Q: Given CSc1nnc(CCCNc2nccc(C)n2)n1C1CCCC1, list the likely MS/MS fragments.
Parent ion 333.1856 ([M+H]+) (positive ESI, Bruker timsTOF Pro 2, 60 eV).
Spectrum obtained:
strong (>30%): 156.060 141.036 110.072
medium (5-30%): 128.028 89.018 109.064 140.029 108.056 93.046 74.007
weak (<5%): 81.046 129.049
Ion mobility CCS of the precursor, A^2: 181.2
